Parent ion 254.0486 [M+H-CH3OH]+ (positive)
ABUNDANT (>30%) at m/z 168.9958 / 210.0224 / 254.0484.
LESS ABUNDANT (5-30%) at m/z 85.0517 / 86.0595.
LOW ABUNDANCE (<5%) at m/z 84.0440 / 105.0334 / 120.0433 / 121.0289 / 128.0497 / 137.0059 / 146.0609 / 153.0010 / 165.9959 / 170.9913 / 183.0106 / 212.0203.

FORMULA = C12H15NO5S
FRAGMENTS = 210.0224 C9H8NO3S+, 168.9958 C7H5O3S+, 85.0517 C4H7NO+
GROUPS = ester, methoxy, sulfonamide, benzene ring, morpholine
SMILES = COC(=O)c1ccccc1S(=O)(=O)N1CCOCC1
NAME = methyl 2-(morpholine-4-sulfonyl)benzoate
INSTRUMENT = Bruker timsTOF Pro 2
COLLISION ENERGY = 20 eV
CCS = 143.9
